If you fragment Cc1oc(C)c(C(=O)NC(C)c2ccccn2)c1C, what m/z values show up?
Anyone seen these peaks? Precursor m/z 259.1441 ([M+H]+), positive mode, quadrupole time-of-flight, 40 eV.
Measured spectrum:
msms = [
    (67.054, 0.10, "C5H7+"),
    (81.070, 0.03, "C6H9+"),
    (95.049, 0.17, "C6H7O+"),
    (106.065, 0.04, "C7H8N+"),
    (109.065, 0.15, "C7H9O+"),
    (137.061, 1.00, "C8H9O2+")
]
CCS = 160.0
